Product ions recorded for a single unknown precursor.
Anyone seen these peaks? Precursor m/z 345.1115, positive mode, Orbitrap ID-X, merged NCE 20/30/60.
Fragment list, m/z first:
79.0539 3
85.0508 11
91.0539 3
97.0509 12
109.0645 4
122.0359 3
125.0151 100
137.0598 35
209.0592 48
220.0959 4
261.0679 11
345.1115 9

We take [M+H]+, so the intact neutral weighs 345.1115 - 1.0073 = 344.1042 Da.
Formula: C17H17ClN4O2, +0.6 ppm, RDBE 11 (one of 46 candidates at 5 ppm).
Identify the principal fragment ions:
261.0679 C15H14ClO2+, loss of C2H4N4
220.0959 C10H12N4O2+, loss of C7H6Cl
137.0598 C8H9O2+, loss of C9H9ClN4
125.0151 C7H6Cl+, loss of C10H12N4O2; chlorobenzyl
109.0645 C7H9O+, loss of C10H9ClN4O
97.0509 C3H5N4+, loss of C14H13ClO2
85.0508 C2H5N4+, loss of C15H13ClO2
Solution: N-{2-[(4-chlorobenzyl)oxy]-3-methoxybenzyl}-4H-1,2,4-triazol-3-amine (C17H17ClN4O2), SMILES COc1cccc(CNc2ncn[nH]2)c1OCc1ccc(Cl)cc1.
Isomers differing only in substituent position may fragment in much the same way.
